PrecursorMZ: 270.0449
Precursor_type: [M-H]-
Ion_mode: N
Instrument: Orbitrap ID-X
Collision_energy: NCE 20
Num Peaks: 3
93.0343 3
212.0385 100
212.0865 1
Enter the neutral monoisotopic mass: 271.0514. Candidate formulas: C10H11FN3O3P (-0.1 ppm), C6H8F3N5O4 (-2.4 ppm), C11H13NO5S (+2.7 ppm), C13H15Cl2NO (-3.3 ppm), C8H12ClF2N3O3 (-5.0 ppm); 16 CHNOPSFCl formulas within 5 ppm. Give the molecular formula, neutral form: C11H13NO5S. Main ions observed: 212.0385 C9H10NO3S-. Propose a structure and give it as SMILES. O=C(O)COc1ccc(S(=O)(=O)NCC=C)cc1.
